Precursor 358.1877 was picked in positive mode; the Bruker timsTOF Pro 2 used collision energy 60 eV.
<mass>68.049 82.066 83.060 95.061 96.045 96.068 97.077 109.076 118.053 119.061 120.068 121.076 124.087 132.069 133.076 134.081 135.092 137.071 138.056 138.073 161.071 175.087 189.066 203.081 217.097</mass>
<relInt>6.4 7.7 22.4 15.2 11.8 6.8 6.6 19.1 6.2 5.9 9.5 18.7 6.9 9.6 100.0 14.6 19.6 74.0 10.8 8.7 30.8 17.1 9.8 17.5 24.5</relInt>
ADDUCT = [M+H]+
CANDIDATE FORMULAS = C18H23N5O3 (+0.9 ppm), C15H27ClF3N3O (+2.7 ppm), C14H31NO7S (-4.8 ppm); 46 CHNOPSFCl formulas within 10 ppm
FORMULA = C18H23N5O3
FRAGMENTS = 217.097 C12H13N2O2+, 161.071 C9H9N2O+, 137.071 C7H9N2O+, 135.092 C8H11N2+, 133.076 C8H9N2+, 121.076 C7H9N2+, 109.076 C6H9N2+, 83.060 C4H7N2+
SMILES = COc1ccc(N(C)C(=O)C2CCC(=O)N(C)C2c2nccn2C)cn1
NAME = (2S,3S)-N-(6-methoxypyridin-3-yl)-N,1-dimethyl-2-(1-methyl-1H-imidazol-2-yl)-6-oxopiperidine-3-carboxamide
